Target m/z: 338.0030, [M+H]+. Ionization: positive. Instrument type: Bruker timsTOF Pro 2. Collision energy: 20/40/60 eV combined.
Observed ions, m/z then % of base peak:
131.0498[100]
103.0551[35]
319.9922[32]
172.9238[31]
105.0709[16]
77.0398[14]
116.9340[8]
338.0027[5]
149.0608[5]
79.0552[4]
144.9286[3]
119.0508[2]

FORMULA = C14H12BrNO4
SMILES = C(CNC(=O)c1coc(Br)c1)c1ccc(C(=O)O)cc1
